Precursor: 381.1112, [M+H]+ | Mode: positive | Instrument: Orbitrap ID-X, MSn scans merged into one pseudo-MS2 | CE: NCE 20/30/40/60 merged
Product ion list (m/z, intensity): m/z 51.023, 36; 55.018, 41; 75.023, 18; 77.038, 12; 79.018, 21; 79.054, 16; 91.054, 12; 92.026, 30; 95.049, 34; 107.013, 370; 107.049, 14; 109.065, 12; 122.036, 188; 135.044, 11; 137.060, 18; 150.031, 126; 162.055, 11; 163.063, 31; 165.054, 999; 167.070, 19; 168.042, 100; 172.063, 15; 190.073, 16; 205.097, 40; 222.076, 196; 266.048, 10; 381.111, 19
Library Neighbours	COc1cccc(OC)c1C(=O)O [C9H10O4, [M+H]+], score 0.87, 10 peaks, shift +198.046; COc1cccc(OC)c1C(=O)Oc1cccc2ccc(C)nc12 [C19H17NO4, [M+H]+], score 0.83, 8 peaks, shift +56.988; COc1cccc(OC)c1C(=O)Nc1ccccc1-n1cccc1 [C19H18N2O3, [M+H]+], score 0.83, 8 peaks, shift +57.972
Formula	C17H20N2O6S
Smiles	c1(OC)cccc(OC)c1C(=O)NC1C(=O)N2C1SC(C)(C)C2C(=O)O
Name	methicillin
